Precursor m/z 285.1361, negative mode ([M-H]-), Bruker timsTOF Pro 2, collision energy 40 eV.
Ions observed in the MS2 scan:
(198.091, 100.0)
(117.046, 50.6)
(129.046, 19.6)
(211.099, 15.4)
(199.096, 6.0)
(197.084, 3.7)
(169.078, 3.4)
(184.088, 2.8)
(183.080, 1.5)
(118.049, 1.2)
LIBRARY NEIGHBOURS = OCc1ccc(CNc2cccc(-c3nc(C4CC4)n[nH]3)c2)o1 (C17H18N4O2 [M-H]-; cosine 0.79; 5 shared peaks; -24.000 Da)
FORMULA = C15H18N4O2
FRAGMENTS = 211.099 C12H11N4-, 197.084 C11H9N4-, 169.078 C11H9N2-, 129.046 C8H5N2-
SMILES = CCOC(=O)CNc1ccc(-c2nc(C3CC3)n[nH]2)cc1
